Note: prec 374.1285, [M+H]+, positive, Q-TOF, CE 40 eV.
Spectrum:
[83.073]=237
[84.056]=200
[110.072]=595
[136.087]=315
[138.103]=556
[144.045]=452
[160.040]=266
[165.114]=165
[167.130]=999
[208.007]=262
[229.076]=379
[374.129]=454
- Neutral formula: C17H19N5O3S
- Which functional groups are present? sulfonamide; benzene ring; pyridine; piperidine
- Output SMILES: Cn1cnnc1C1CCCN(S(=O)(=O)c2ccc3[nH]c(=O)ccc3c2)C1
- Which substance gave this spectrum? 6-{[3-(4-methyl-4H-1,2,4-triazol-3-yl)piperidin-1-yl]sulfonyl}-1,2-dihydroquinolin-2-one
